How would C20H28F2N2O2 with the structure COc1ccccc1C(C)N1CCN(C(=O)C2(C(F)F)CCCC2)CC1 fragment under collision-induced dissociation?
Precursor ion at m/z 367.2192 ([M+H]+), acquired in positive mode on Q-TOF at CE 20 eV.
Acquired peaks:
short, 0-5%: [105.071]
medium, 5-30%: [367.221 [C20H29F2N2O2+], 233.147 [C11H19F2N2O+]]
tall, 30-100%: [135.081]
CCS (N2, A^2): 186.1
